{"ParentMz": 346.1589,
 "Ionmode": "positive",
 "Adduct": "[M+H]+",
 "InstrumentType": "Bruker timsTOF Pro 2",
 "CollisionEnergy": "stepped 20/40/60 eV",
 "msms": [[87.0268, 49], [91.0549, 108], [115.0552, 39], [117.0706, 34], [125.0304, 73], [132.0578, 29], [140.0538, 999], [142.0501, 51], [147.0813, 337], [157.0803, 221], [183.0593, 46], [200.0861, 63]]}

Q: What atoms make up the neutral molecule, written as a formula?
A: C18H23N3O2S
Q: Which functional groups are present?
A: methoxy, urea, benzene ring, thiazole
Q: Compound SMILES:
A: CCc1cnc(C(C)NC(=O)NC2CCc3c(OC)cccc32)s1
